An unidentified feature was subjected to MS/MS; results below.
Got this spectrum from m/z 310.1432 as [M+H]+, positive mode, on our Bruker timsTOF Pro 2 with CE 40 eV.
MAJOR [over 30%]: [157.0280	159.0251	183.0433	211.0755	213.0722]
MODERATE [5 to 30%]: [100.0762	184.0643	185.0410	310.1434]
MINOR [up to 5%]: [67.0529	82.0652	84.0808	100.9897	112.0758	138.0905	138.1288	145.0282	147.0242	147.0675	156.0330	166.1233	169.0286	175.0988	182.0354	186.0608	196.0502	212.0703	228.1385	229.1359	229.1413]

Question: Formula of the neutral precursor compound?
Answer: C14H20ClN5O
Question: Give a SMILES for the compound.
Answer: c1(N)ncnc(N2CCCC(N3CCCCC3=O)C2)c1Cl
Question: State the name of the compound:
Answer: 1'-(6-amino-5-chloropyrimidin-4-yl)-[1,3'-bipiperidin]-2-one
